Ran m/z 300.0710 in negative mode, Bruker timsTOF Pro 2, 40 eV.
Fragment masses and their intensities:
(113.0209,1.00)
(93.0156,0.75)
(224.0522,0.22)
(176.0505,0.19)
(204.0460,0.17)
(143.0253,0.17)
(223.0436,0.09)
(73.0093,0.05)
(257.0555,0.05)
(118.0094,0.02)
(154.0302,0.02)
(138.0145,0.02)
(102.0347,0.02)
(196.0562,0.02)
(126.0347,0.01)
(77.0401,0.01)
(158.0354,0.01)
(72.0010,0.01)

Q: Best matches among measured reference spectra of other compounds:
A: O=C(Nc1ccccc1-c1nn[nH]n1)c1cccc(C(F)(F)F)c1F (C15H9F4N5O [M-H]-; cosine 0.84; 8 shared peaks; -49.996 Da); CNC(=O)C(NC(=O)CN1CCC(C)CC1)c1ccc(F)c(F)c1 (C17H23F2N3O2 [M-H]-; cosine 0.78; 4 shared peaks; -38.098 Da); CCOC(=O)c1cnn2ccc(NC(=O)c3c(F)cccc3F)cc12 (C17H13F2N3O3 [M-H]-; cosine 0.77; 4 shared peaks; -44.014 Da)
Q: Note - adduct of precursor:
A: [M-H]-
Q: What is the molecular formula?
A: C14H9F2N5O
Q: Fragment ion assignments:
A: 113.0209 C6H3F2-
Q: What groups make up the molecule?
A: amide, benzene ring, aryl fluoride
Q: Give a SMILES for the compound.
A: O=C(Nc1ccccc1-c1nn[nH]n1)c1cc(F)ccc1F
Q: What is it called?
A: 2,5-difluoro-N-[2-(2H-1,2,3,4-tetrazol-5-yl)phenyl]benzamide
